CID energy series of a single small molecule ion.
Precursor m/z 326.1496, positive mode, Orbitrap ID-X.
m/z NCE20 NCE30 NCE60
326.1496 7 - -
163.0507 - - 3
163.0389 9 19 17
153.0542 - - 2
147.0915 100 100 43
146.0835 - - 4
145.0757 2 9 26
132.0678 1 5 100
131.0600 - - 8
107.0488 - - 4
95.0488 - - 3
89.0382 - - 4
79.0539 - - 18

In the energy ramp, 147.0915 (C9H11N2+) starts as the base peak and 132.0678 (C8H8N2+) ends as it.
adduct	[M+H]+
fragments	163.0389 C9H7O3+; 147.0915 C9H11N2+; 145.0757 C9H9N2+; 132.0678 C8H8N2+; 79.0539 C6H7+
formula	C18H19N3O3
smiles	Cc1ccnc(C(NC(=O)c2ccc(CC(=O)O)cc2)C2CC2)n1
